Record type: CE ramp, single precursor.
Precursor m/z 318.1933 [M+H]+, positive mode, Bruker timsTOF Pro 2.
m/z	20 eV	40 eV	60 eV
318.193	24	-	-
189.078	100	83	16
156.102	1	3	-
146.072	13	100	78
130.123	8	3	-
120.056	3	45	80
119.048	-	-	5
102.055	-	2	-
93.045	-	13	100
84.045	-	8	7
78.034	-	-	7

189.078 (C9H9N4O+) dominates at low energy and 93.045 (C5H5N2+) at high energy.
{"formula": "C16H23N5O2", "smiles": "CCC1COC(C)CN1C(=O)NC(C)c1nnc2ccccn12", "name": "5-ethyl-2-methyl-N-(1-{[1,2,4]triazolo[4,3-a]pyridin-3-yl}ethyl)morpholine-4-carboxamide"}
